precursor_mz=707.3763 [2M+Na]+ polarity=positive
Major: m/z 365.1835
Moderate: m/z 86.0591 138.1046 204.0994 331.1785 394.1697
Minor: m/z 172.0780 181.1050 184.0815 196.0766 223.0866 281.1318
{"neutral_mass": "342.1943", "formula": "C20H26N2O3", "rdbe": "9", "groups": "alcohol; tertiary amine; benzene ring; morpholine", "smiles": "Cc1ccc(-c2cc(CN3CCOCC3C3CCCC3O)on2)cc1", "instrument": "Bruker timsTOF Pro 2", "collision_energy": "60 eV", "ccs": "262.8"}
